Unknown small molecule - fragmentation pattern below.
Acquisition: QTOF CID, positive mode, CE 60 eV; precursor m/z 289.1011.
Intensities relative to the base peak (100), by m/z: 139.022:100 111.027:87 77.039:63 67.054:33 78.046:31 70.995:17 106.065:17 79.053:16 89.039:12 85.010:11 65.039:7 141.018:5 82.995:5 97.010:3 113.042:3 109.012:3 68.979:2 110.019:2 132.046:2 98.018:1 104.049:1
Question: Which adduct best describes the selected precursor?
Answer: [M+H]+
Question: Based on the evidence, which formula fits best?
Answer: C15H16N2O2S
Question: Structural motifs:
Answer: amide, benzene ring, thiophene
Question: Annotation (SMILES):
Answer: Cc1cc(C(=O)Nc2ccc(CC(N)=O)cc2)c(C)s1
